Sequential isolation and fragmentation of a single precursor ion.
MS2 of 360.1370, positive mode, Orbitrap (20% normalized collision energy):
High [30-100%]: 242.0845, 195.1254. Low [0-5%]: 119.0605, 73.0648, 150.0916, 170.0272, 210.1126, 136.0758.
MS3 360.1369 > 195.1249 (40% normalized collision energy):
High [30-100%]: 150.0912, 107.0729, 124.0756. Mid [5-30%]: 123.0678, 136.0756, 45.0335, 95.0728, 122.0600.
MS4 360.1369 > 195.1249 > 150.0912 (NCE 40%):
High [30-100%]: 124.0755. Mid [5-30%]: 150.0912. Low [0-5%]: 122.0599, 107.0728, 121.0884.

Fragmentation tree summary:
C18H22N3O3S+ -(C7H5N2OS)-> C11H17NO2+ -(C2H5O)-> C9H12NO+
Adduct	[M+H]+
Formula	C18H21N3O3S
Class	Sulfinylbenzimidazoles
Name	Rabeprazole
Smiles	COCCCOc1ccnc(C[S+]([O-])c2nc3ccccc3[nH]2)c1C
